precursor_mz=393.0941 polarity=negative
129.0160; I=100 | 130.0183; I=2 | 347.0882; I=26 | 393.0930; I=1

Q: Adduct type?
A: [M+HCOO]-
Q: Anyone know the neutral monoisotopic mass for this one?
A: 348.0955
Q: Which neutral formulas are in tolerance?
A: C14H18F2N2O4S (+1.0 ppm), C15H19F3N2S2 (+4.9 ppm), C16H25ClO2S2 (-7.3 ppm); 107 CHNOPSFCl formulas within 10 ppm
Q: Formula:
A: C14H18F2N2O4S
Q: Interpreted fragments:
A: 347.0882 C14H17F2N2O4S-; 129.0160 C6H3F2O-
Q: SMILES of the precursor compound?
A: CS(=O)(=O)C1CCN(C(=O)NCCOc2ccc(F)cc2F)C1
Q: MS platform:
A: Bruker timsTOF Pro 2
Q: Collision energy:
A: 20 eV
Q: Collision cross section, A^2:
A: 186.3
